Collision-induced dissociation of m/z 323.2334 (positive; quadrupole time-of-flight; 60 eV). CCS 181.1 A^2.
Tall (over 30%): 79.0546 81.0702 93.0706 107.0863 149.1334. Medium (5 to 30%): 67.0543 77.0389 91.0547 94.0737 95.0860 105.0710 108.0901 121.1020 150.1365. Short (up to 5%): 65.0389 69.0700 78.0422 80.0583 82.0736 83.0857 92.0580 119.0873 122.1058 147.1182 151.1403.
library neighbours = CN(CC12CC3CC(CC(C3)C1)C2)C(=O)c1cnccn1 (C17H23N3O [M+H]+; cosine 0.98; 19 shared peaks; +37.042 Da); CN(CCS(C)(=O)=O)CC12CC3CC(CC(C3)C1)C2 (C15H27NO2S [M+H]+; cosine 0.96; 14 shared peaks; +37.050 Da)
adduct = [M+H]+
formula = C18H30N2O3
precursor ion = C18H31N2O3+
smiles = CN(CC12CC3CC(CC(C3)C1)C2)C(=O)NCC1COCCO1
